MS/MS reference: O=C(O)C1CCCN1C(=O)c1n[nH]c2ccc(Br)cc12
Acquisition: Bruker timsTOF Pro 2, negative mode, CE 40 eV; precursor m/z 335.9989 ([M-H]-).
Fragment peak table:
292.010: 1000 / 194.957: 215 / 78.920: 104 / 212.083: 56 / 263.979: 47 / 193.937: 46 / 221.943: 26
CCS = 164.9
